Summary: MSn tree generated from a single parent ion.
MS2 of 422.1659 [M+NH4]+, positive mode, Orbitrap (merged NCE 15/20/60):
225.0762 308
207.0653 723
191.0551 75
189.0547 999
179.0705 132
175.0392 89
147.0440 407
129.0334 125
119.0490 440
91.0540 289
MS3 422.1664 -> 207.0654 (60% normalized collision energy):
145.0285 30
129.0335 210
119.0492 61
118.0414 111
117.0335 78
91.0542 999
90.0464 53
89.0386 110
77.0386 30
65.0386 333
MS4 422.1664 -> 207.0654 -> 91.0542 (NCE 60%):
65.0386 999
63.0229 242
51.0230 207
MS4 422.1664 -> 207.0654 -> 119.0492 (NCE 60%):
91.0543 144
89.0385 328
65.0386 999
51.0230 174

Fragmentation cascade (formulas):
C17H28NO11+ -(C6H17NO7)-> C11H11O4+ -(C4H4O4)-> C7H7+
C17H28NO11+ -(C6H17NO7)-> C11H11O4+ -(C3H4O3)-> C8H7O+
Q: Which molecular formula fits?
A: C17H24O11
Q: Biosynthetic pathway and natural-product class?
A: Terpenoids > Monoterpenoids > Iridoids monoterpenoids
Q: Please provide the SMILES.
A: COC(=O)C1=COC(OC2OC(CO)C(O)C(O)C2O)C2C(CO)=CCC12O
Q: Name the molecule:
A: Theviridoside
